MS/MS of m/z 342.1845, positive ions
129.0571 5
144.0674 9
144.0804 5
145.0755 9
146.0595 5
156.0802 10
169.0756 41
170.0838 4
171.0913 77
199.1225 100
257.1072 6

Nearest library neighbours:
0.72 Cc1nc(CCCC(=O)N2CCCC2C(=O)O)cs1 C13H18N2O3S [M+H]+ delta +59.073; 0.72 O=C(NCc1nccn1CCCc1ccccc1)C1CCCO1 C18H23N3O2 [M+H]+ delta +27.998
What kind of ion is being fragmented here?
[M]+
Provide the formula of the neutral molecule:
C22H22N4
Loss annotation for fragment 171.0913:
C11H11N2
How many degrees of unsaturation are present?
14
Tentative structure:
C(C)n1c(=NN=c2ccc3ccccc3n2CC)ccc2ccccc21
Instrument:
Orbitrap ID-X
Collision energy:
45% (normalized)
